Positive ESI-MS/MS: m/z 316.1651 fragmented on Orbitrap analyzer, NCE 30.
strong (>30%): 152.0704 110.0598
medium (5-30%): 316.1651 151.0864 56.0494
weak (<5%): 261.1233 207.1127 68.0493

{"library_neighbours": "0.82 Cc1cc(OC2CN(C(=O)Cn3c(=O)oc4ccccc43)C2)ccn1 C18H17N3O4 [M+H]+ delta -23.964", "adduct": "[M+H]+", "neutral_mass": "315.1583", "candidate_formulas": "C12H22ClN7O (+1.2 ppm), C17H21N3O3 (-1.5 ppm), C11H22N7O2P (+1.8 ppm), C8H23FN7O3P (-1.8 ppm); 17 CHNOPSFCl formulas within 5 ppm", "formula": "C17H21N3O3", "fragments": "207.1127 C11H15N2O2+, 152.0704 C8H10NO2+, 151.0864 C8H11N2O+, 110.0598 C6H8NO+, 56.0494 C3H6N+", "smiles": "Cc1cc(OC2CN(C(=O)CCc3c(C)noc3C)C2)ccn1"}
